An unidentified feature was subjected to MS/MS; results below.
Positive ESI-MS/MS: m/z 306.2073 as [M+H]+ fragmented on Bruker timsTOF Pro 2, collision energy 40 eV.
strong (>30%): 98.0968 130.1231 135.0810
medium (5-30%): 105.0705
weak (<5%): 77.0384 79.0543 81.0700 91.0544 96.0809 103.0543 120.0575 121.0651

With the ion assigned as [M+H]+, the free molecule has mass 306.2073 - 1.0073 = 305.2000.
For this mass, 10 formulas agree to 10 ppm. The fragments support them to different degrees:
C11H27N7OS +0.8 ppm, 39%
C18H27NO3 +3.0 ppm, 100%
C12H28N5O2P +6.4 ppm, 40%
C11H24FN7O2 +8.1 ppm, 40%
C13H25F2N5O -8.8 ppm, 40%
Top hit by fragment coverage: C18H27NO3 [+3.0 ppm, RDBE 6]
Key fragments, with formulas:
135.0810 C9H11O+, loss of C9H17NO2
130.1231 C7H16NO+, loss of C11H12O2
105.0705 C8H9+, loss of C10H19NO3
103.0543 C8H7+, loss of C10H21NO3
98.0968 C6H12N+, loss of C12H16O3
79.0543 C6H7+, loss of C12H21NO3
Fragment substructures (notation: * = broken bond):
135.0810 *C(C)c1ccccc1OC
130.1231 *N1CCCCC1COC
105.0705 *c1ccccc1C(*)C
103.0543 *c1ccccc1C(*)C
Best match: COCC1CCCCN1C(=O)CC(C)c1ccccc1OC [C18H27NO3]
